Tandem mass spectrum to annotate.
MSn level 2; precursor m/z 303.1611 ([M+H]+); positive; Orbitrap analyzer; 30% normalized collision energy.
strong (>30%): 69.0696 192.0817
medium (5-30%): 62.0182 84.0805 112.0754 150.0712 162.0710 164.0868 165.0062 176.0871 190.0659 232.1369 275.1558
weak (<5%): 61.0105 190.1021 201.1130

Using [M+H]+, the arithmetic 303.1611 - 1.0073 gives 302.1538 Da for M.
Q: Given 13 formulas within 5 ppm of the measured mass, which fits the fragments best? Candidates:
C8H23FN6O3S +0.6 ppm, 78%
C16H19FN4O -1.5 ppm, 94%
C8H21ClF2N8 -2.5 ppm, 74%
Of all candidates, C16H19FN4O explains the product ions best (-1.5 ppm, RDBE 9).
Fragments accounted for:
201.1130 C11H13N4+, loss of C5H7FO
112.0754 C6H10NO+, loss of C10H10FN3
84.0805 C5H10N+, loss of C11H10FN3O; tetrahydropyridinium (piperidine type)
69.0696 C5H9+, loss of C11H11FN4O
Substructure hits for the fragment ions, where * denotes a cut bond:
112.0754 *C(=O)N1CCCCC1
84.0805 *N1CCCCC1
69.0696 *CCCCC*
Our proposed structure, Cc1c(F)cccc1-n1nnc(C(=O)N2CCCCC2)c1C, matches the formula C16H19FN4O.
